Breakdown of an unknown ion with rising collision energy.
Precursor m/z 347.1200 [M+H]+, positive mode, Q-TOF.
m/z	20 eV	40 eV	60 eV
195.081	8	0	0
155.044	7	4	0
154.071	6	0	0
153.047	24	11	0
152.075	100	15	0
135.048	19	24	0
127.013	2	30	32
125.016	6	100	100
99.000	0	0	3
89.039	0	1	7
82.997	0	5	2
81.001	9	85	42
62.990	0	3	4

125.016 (C7H6Cl+) becomes the base peak at high energy, while 152.075 (C5H14NO2S+) holds that role at low energy.
{"fragments": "152.075 C5H14NO2S+, 135.048 C5H11O2S+, 125.016 C7H6Cl+, 81.001 CH5O2S+", "formula": "C15H23ClN2O3S", "smiles": "CCC(NC(=O)NC(C)CCS(C)(=O)=O)c1ccc(Cl)cc1"}
